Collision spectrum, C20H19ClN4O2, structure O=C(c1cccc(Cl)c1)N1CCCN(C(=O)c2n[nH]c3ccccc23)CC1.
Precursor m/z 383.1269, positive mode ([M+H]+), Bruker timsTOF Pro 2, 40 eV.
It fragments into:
strong (>30%): 138.9949 145.0399
medium (5-30%): 110.9999 196.0526 239.0951
weak (<5%): 117.0451 199.0976
